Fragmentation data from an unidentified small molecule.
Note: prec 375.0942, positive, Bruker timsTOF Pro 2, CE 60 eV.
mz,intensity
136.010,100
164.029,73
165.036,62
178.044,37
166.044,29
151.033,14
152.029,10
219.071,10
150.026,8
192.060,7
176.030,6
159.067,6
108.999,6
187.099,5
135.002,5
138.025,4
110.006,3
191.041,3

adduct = [M+H]+
precursor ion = C17H19N4O2S2+
formula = C17H18N4O2S2
smiles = Cc1cccc(S(=O)(=O)N2CCN(c3ncnc4ccsc34)CC2)c1
